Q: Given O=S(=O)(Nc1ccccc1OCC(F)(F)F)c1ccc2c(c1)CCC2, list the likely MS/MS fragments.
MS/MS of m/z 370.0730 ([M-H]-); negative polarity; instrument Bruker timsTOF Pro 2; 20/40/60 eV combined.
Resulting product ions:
"Ion m/z","Abund","label"
"63.963","0.03","O2S-"
"117.071","0.10","C9H9-"
"179.016","0.03","C9H7O2S-"
"180.025","0.06",""
"181.033","0.55","C9H9O2S-"
"222.093","0.29",""
"223.100","0.24",""
"286.054","0.02","C15H12NO3S-"
"287.063","0.19","C15H13NO3S-"
"350.068","0.04","C17H14F2NO3S-"
"370.074","1.00","C17H15F3NO3S-"
